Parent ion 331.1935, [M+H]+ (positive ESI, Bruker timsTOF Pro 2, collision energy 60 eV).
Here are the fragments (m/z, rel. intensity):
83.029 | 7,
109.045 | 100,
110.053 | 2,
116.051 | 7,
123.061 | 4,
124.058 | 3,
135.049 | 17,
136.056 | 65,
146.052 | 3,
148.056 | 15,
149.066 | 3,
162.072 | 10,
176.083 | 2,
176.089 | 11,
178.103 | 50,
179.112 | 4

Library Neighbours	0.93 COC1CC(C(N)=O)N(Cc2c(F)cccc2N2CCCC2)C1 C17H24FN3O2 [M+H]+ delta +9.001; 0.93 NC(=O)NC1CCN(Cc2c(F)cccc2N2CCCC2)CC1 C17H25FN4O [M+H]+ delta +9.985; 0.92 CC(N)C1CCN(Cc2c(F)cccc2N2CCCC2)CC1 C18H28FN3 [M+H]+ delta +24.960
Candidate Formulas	C15H24F2N4O2 (-1.5 ppm), C18H23FN4O (+1.9 ppm), C18H31FS2 (+3.3 ppm), C14H29ClF2N2O2 (-7.1 ppm), C8H27ClN10S (+9.9 ppm); 30 CHNOPSFCl formulas within 10 ppm
Formula	C18H23FN4O
Smiles	OC1CC(NCc2c(F)cccc2N2CCCC2)C1n1cccn1
Name	(1R,2R,3S)-3-({[2-fluoro-6-(pyrrolidin-1-yl)phenyl]methyl}amino)-2-(1H-pyrazol-1-yl)cyclobutan-1-ol
